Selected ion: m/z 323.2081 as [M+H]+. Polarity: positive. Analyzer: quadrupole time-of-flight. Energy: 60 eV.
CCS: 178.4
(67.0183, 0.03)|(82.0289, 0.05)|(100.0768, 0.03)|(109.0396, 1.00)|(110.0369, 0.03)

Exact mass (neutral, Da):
322.2005
Candidate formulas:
C16H26N4O3 (+1.0 ppm), C11H27ClN8O (+3.7 ppm), C9H23FN10O2 (+5.8 ppm), C16H29ClF2N2 (+6.5 ppm), C14H25F3N4O (+8.6 ppm); 18 CHNOPSFCl formulas within 10 ppm
What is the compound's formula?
C16H26N4O3
Assign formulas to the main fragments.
109.0396 C5H5N2O+; 100.0768 C5H10NO+; 82.0289 C4H4NO+
What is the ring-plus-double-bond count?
6
What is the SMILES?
CCC(CC)n1ncc(C(=O)N2CC(OC)CC2C(N)=O)c1C
